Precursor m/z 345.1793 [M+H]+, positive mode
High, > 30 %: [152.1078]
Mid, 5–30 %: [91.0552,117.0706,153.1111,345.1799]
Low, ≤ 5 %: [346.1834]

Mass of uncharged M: 344.1712. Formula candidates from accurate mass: C17H23F3N2O2 (+2.5 ppm), C15H28N4OS2 (+4.6 ppm), C16H25FN2O5 (-7.9 ppm), C12H21F5N6 (-8.0 ppm); 51 CHNOPSFCl formulas within 10 ppm. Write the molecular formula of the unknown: C17H23F3N2O2. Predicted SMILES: O=C(NC1CCC(C(F)(F)F)CC1)NC(CO)Cc1ccccc1. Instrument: Bruker timsTOF Pro 2. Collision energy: 20 eV. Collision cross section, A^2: 177.3.
